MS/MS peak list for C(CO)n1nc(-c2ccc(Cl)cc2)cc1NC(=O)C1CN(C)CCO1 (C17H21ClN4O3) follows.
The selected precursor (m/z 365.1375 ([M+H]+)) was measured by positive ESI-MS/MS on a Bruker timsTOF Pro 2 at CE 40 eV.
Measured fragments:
strong (>30%): 100.0761
medium (5-30%): 238.0751 70.0653 264.0537 194.0486 220.0279 250.0747 72.0812
